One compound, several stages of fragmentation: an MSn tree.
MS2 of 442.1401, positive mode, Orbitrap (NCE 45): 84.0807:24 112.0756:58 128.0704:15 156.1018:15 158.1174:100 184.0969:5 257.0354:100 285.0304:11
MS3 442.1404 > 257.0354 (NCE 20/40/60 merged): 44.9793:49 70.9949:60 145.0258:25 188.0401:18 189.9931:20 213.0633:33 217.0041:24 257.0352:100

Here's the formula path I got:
C20H23F3N3O3S+ -(C9H15NO3)-> C11H8F3N2S+
1. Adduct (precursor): [M+H]+
2. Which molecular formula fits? C20H22F3N3O3S
3. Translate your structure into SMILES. CCOC(=O)C1CCN(C(=O)Cc2csc(Nc3cccc(C(F)(F)F)c3)n2)CC1
